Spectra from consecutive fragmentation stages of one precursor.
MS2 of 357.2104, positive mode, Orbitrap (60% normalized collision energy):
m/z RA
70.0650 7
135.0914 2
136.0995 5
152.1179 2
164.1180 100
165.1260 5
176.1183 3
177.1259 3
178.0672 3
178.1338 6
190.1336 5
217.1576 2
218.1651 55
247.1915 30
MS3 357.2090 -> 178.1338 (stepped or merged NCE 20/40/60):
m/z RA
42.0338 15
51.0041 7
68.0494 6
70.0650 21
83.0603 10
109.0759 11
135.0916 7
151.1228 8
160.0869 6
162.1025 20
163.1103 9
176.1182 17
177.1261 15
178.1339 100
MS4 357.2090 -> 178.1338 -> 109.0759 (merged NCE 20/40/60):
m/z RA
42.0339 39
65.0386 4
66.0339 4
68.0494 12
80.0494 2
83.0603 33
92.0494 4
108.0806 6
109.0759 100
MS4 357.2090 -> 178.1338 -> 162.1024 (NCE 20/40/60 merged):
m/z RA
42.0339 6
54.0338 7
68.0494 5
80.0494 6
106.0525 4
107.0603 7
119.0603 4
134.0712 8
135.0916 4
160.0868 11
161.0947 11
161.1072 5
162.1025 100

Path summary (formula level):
C17H27F2N4O2+ -(C7H11F2NO2)-> C10H16N3+ -(C4H7N)-> C6H9N2+
C17H27F2N4O2+ -(C7H11F2NO2)-> C10H16N3+ -(CH4)-> C9H12N3+
Question: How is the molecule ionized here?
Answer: [M+H]+
Question: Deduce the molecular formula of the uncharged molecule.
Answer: C17H26F2N4O2
Question: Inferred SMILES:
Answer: FC(F)OCC(=O)N(C)C1CCN(c2cc(C)nc(C(C)C)n2)CC1
